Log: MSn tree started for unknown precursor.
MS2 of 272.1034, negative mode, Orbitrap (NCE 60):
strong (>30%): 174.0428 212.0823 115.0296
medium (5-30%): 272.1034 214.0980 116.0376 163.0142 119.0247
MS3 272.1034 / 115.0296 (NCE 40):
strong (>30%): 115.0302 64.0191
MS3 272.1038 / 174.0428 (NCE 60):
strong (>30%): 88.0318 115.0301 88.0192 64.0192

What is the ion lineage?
C14H14N3O3-, minus C7H11NO3 gives C7H3N2-
C14H14N3O3-, minus C5H8NO gives C9H6N2O2-
1. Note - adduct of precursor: [M-H]-
2. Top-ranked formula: C14H15N3O3
3. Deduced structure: COC(=O)c1n[nH]c2ccc(C(=O)N3CCCC3)cc12
